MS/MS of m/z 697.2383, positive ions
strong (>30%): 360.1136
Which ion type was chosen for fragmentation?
[2M+Na]+
Elemental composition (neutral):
C16H17F2N3O3
MS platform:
Bruker timsTOF Pro 2
Which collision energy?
40 eV
Collision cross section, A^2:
238.5
